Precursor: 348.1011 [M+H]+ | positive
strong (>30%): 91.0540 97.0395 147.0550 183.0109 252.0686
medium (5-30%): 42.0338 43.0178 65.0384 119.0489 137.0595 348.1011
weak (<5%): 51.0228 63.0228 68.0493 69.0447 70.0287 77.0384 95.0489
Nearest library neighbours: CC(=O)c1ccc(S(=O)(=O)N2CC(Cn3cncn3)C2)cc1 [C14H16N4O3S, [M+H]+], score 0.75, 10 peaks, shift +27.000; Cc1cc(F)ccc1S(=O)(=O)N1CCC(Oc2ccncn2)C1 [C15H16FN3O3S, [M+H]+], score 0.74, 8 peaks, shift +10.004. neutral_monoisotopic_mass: 347.0940. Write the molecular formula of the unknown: C16H17N3O4S. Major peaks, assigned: 252.0686 C12H14NO3S+, 97.0395 C4H5N2O+, 91.0540 C7H7+. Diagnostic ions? 77.0384 = phenyl. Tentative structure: CC(=O)c1ccc(S(=O)(=O)N2CCC(Oc3ncccn3)C2)cc1. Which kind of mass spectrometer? Orbitrap ID-X, MSn scans merged into one pseudo-MS2. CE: NCE 15/20/40/60 merged.
